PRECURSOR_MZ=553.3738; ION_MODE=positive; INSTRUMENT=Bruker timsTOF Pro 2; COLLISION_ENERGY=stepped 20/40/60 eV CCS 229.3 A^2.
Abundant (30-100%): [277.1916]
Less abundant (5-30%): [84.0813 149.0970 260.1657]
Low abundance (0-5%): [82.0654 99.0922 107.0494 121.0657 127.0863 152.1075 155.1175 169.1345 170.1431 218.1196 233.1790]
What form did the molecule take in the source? [2M+H]+. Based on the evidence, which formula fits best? C16H24N2O2. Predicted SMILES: CCC(Oc1ccccc1C)C(=O)N1CCCC(N)C1.
